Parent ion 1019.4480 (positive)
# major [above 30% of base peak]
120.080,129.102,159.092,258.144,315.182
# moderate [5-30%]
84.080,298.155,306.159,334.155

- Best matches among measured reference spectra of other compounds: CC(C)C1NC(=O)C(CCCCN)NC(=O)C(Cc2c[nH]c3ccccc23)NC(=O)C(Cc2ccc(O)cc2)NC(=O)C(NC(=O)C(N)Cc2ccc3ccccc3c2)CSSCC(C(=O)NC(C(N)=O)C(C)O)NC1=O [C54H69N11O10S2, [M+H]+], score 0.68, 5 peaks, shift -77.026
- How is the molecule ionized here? [M+H]+
- Identify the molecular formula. C49H66N10O10S2
- Known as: Octreotide
- SMILES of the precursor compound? N1C(=O)C(NC(=O)C(N)Cc2ccccc2)CSSCC(C(=O)NC(CO)C(C)O)NC(=O)C(C(C)O)NC(=O)C(CCCCN)NC(=O)C(Cc2c[nH]c3ccccc23)NC(=O)C1Cc1ccccc1
- Which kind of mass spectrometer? Orbitrap ID-X
- Collision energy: NCE 30%
